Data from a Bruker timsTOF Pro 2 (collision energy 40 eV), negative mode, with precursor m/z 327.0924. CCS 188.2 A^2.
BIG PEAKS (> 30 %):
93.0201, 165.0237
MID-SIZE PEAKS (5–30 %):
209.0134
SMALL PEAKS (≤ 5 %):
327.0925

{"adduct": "[M-H]-", "neutral_mass": "328.0994", "precursor_ion": "C16H15N4O2S-", "fragments": "209.0134 C7H5N4O2S-, 165.0237 C6H5N4S-", "formula": "C16H16N4O2S", "groups": "ester; benzene ring; thiazole", "smiles": "Cc1cccc(C(C)OC(=O)c2sc(-c3nnc[nH]3)nc2C)c1"}
